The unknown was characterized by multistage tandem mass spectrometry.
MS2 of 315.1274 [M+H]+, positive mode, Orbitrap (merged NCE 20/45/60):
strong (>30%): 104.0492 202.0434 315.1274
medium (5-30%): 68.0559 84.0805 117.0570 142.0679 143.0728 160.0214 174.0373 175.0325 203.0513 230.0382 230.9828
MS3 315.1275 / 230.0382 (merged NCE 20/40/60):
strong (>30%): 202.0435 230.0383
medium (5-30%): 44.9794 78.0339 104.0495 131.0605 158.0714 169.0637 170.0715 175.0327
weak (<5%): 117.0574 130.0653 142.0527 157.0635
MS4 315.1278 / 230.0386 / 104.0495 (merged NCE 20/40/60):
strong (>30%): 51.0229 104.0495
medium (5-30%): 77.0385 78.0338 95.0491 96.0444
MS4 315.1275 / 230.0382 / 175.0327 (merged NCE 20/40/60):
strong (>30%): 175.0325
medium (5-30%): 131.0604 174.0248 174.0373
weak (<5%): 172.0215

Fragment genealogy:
C16H19N4OS+, minus C5H11N gives C11H8N3OS+, minus C2HNO gives C9H7N2S+
Formula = C16H18N4OS
Smiles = O=C(CSc1ccc(-c2ccncc2)nn1)N1CCCCC1
